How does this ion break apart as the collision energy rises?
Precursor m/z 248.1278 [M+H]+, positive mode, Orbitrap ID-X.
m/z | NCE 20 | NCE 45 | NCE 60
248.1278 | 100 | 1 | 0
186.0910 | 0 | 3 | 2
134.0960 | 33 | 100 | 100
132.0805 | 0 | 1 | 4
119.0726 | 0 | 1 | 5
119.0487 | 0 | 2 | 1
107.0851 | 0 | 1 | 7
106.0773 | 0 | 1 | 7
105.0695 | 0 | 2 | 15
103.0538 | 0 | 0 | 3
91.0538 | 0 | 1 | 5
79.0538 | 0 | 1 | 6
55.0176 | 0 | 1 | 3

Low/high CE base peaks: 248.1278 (C14H18NO3+) / 134.0960 (C9H12N+).
Question: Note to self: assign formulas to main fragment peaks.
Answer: 134.0960 C9H12N+; 105.0695 C8H9+
Question: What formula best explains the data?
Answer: C14H17NO3
Question: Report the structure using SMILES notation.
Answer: Cc1ccc(N2CC(C(=O)O)CCC2=O)cc1C
